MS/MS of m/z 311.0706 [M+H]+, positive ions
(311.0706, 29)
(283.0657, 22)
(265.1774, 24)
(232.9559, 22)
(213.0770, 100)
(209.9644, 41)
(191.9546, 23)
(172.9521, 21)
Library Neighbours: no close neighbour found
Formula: C14H10N6OS
Groups: benzene ring, pyrazole, pyrimidine
Smiles: O=c1c2cnn(-c3ccccc3)c2ncn1Cc1csnn1
Instrument: Orbitrap ID-X
Collision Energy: NCE 20%
